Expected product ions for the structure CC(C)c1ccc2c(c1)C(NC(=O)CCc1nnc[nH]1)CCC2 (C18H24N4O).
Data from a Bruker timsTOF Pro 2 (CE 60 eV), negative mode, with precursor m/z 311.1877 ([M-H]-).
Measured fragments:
- 139.0637(41) "C5H7N4O-"
- 122.0357(420) "C5H4N3O-"
- 121.0524(351) "C5H5N4-"
- 96.0577(138) "C4H6N3-"
- 95.0256(97)
- 94.0417(999) "C4H4N3-"
- 81.0335(496) "C5H5O-"
- 68.0255(33) "C2H2N3-"
Ion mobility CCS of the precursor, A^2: 181.1
